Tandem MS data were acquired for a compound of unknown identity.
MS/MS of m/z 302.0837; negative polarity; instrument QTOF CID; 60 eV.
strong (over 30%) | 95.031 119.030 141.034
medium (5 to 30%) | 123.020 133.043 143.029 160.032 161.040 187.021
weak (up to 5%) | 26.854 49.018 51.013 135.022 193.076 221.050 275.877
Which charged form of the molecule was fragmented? [M-H]-. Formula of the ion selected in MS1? C16H13FNO4-. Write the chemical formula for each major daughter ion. 143.029 C10H4F-; 141.034 C10H5O-; 95.031 C6H4F-. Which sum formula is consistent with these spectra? C16H14FNO4. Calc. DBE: 10. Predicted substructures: carboxylic acid, amide, benzene ring, furan, aryl fluoride. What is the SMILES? c1(F)ccc(-c2ccc(C(=O)NC(C(=O)O)C3CC3)o2)cc1.
